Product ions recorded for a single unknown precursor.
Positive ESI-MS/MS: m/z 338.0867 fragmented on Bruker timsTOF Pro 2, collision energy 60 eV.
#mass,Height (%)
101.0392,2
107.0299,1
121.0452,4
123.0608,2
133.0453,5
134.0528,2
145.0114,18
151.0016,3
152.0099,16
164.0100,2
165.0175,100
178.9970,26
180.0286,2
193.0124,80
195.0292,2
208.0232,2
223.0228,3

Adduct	[M+H]+
Neutral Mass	337.0784
Precursor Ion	C16H17FNO4S+
Fragments	193.0124 C10H6FOS+; 178.9970 C9H4FOS+; 165.0175 C9H6FS+
Formula	C16H16FNO4S
Rdbe	9
Groups	ester; amide; methoxy; benzene ring; thiophene; aryl fluoride
Smiles	COC(=O)c1sc2cccc(F)c2c1CNC(=O)C1CCCO1
